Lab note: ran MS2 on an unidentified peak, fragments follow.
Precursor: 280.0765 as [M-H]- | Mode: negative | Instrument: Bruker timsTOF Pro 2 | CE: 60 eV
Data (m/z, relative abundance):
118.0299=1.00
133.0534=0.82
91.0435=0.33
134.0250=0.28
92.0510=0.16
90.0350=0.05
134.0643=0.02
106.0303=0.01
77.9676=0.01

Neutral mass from [M-H]-: 280.0765 + 1.0073 = 281.0838 Da.
My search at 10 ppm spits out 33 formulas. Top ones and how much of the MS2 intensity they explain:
C10H9F2N7O +0.4 ppm, 100%
C12H15N3O3S +1.3 ppm, 100%
C7H10F3N7O2 -3.7 ppm, 100%
C17H12FNO2 -5.1 ppm, 100%
Coverage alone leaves C12H15N3O3S and C10H9F2N7O tied. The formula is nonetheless C12H15N3O3S (+1.3 ppm, RDBE 7).
Fragment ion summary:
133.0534 C8H7NO-, loss of C4H7N2O2S
118.0299 C7H4NO-, loss of C5H10N2O2S
92.0510 C6H6N-, loss of C6H8N2O3S
91.0435 C6H5N-, loss of C6H9N2O3S
90.0350 C6H4N-, loss of C6H10N2O3S
Fragment-to-structure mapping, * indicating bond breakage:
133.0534 *c1ccc(NC(C)=O)cc1
118.0299 *C(=O)Nc1ccc(*)cc1
92.0510 *Nc1ccc(*)cc1
91.0435 *Nc1ccc(*)cc1
Verdict: N-{4-[(1-cyanopropan-2-yl)sulfamoyl]phenyl}acetamide, formula C12H15N3O3S, SMILES CC(=O)Nc1ccc(S(=O)(=O)NC(C)CC#N)cc1.
Isomeric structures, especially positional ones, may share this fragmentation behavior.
